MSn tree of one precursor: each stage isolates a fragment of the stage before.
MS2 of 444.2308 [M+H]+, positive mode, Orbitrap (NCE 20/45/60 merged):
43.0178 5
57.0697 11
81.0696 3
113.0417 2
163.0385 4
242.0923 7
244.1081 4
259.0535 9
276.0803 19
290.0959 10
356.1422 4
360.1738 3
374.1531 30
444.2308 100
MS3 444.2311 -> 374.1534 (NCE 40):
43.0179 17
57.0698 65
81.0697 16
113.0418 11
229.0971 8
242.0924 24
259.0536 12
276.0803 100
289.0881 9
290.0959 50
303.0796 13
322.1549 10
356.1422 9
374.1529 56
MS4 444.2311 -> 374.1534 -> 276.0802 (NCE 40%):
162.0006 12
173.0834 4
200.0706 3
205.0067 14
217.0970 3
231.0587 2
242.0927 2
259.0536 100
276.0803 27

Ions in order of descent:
C24H34N3O3S+ -(C5H10)-> C19H24N3O3S+ -(C6H10O)-> C13H14N3O2S+
Elemental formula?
C24H33N3O3S
SMILES:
CCCCCn1c(SCC(=O)C(C)(C)C)nc2cc(C(=O)N3CCCC3)ccc2c1=O
